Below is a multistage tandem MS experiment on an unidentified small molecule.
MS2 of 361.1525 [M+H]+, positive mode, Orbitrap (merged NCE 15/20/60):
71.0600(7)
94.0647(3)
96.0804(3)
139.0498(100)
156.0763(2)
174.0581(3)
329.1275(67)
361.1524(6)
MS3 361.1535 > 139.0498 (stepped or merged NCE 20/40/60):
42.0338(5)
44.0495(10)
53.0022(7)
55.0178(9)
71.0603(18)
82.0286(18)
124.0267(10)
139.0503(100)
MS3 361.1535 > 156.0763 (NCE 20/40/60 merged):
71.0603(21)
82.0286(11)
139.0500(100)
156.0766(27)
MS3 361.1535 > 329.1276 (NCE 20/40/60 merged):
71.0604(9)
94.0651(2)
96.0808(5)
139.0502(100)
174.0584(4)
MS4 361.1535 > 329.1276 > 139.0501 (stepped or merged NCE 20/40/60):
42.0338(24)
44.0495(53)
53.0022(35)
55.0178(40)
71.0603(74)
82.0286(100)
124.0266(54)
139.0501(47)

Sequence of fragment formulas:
C14H25N4O5S+ -(C8H18N2O3S)-> C6H7N2O2+
C14H25N4O5S+ -(C8H15NO3S)-> C6H10N3O2+
C14H25N4O5S+ -(CH4O)-> C13H21N4O4S+ -(C7H14N2O2S)-> C6H7N2O2+
{"formula": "C14H24N4O5S", "smiles": "COc1nn(C)cc1C(=O)NCC1(OC)CCN(S(C)(=O)=O)CC1"}
